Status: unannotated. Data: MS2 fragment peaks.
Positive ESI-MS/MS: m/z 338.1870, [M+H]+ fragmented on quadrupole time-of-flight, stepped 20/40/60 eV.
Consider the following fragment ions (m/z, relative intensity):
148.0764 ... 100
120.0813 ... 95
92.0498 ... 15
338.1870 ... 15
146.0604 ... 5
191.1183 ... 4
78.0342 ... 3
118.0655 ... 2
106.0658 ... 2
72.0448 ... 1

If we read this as [M+H]+, the neutral should be 338.1870 - 1.0073 = 337.1797 Da.
My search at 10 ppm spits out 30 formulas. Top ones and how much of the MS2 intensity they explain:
C17H24FN3O3 -1.3 ppm, 100%
C20H23N3O2 +2.1 ppm, 100%
C13H20FN9O +6.6 ppm, 100%
Result: C20H23N3O2 (+2.1 ppm, RDBE 11). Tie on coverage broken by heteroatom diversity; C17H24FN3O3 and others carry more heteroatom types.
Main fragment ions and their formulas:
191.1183 C11H15N2O+, loss of C9H9NO
148.0764 C9H10NO+, loss of C11H14N2O
146.0604 C9H8NO+, loss of C11H16N2O
120.0813 C8H10N+, loss of C12H14N2O2
92.0498 C6H6N+, loss of C14H18N2O2
Give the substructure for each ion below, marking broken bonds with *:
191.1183 *N1CCc2cc(C(=O)N(C)C)ccc21
148.0764 *C(=O)CCCc1ccccn1
146.0604 *C(=O)CCCc1ccccn1
120.0813 *CCCc1ccccn1
The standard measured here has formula C20H23N3O2 and structure C(=O)(c1ccc2c(c1)CCN2C(=O)CCCc1ccccn1)N(C)C.
Some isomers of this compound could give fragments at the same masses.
